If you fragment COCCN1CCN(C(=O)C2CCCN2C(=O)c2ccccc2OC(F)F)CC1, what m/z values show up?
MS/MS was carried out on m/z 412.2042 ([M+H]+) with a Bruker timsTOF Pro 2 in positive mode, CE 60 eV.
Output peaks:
+++ (30-100%): 123.025, 171.026 | ++ (5-30%): 95.030 | + (0-5%): 121.029
